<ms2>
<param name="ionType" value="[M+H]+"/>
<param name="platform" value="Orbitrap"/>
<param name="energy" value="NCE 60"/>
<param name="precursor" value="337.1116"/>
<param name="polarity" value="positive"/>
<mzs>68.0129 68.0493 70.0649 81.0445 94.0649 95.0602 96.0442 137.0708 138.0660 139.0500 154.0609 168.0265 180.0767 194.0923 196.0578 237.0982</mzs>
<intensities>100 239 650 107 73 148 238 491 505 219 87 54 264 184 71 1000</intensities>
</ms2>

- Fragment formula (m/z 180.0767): C8H10N3O2+
- Fragment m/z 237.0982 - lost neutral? C2H3F3O
- Composition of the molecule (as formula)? C12H15F3N4O4
- RDBE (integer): 6
- Structure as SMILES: Cn1c(=O)cc(N2CCC(NC(=O)OCC(F)(F)F)C2)[nH]c1=O
